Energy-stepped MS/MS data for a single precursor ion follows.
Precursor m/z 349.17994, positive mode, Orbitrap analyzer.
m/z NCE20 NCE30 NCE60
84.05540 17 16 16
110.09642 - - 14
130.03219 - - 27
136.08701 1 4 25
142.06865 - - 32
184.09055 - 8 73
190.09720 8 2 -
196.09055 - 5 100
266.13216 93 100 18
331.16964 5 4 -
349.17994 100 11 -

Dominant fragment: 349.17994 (C16H25N6OS+) at low energy, 196.09055 (C9H14N3S+) at high energy.
Ionization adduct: [M+H]+. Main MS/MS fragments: 266.13216 C13H20N3OS+, 196.09055 C9H14N3S+, 184.09055 C8H14N3S+, 136.08701 C7H10N3+, 84.05540 C3H6N3+. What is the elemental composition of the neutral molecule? C16H24N6OS. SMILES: Cn1ncnc1C1(O)CCN(c2nc(C3CCCCC3)ns2)CC1.
